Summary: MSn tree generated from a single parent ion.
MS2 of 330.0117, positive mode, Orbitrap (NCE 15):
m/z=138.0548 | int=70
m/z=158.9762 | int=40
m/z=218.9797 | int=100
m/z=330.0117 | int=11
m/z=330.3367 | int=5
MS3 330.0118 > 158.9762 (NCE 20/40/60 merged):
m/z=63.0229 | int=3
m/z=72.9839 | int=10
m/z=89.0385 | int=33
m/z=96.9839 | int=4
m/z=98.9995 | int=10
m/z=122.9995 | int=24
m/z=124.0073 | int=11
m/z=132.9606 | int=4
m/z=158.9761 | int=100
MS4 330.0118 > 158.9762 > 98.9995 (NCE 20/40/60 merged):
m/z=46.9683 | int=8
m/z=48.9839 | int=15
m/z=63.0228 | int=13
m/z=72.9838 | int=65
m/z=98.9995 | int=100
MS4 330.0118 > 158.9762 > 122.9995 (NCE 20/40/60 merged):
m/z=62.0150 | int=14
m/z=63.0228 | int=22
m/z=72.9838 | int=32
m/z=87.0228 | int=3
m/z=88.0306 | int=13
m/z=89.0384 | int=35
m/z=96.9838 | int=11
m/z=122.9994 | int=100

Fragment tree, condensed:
C14H14Cl2NO2S+ -(C7H9NO2S)-> C7H5Cl2+ -(C2HCl)-> C5H4Cl+
C14H14Cl2NO2S+ -(C7H9NO2S)-> C7H5Cl2+ -(ClH)-> C7H4Cl+
- The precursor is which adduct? [M+H]+
- Neutral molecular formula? C14H13Cl2NO2S
- Structure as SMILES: C(CNC(=O)c1ccco1)SCc1c(Cl)cccc1Cl
- Known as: N-{2-[(2,6-dichlorobenzyl)sulfanyl]ethyl}-2-furamide
